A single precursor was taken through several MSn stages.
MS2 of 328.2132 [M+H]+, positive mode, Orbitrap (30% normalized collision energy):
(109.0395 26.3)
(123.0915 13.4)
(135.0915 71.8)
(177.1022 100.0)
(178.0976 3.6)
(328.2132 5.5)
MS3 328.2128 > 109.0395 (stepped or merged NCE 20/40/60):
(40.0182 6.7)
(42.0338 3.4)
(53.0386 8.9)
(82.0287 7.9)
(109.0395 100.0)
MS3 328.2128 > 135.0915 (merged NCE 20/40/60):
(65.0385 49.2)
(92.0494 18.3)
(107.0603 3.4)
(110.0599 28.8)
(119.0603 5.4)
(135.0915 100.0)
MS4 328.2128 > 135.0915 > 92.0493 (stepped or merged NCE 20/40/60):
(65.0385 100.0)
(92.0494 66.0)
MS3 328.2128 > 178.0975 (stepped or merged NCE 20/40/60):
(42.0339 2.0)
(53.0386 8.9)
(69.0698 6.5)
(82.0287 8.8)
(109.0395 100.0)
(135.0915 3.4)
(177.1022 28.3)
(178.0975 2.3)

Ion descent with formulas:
C18H26N5O+ -(C13H21N3)-> C5H5N2O+
C18H26N5O+ -(C10H15N3O)-> C8H11N2+ -(C2H5N)-> C6H6N+
C18H26N5O+ -(C9H14N2)-> C9H12N3O+
From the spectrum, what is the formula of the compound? C18H25N5O
Propose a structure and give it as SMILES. Cc1c(C(=O)NCc2ncccc2N(C)C)cnn1C1CCCC1
